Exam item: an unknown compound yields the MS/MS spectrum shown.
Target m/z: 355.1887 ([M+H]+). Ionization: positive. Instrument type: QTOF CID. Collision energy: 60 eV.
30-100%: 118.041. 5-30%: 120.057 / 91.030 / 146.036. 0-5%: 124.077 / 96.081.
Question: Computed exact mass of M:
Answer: 354.1804
Question: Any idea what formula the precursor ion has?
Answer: C18H23N6O2+
Question: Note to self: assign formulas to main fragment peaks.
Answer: 146.036 C7H4N3O+; 120.057 C6H6N3+; 118.041 C6H4N3+; 91.030 C5H3N2+
Question: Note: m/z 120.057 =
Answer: C6H6N3+
Question: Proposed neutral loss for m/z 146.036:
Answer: C11H19N3O
Question: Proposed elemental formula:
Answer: C18H22N6O2
Question: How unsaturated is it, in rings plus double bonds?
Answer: 11
Question: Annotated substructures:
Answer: amide, imidazole
Question: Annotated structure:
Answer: CC(C)c1nc(C2CCCCCN2C(=O)c2nccn3ccnc23)no1
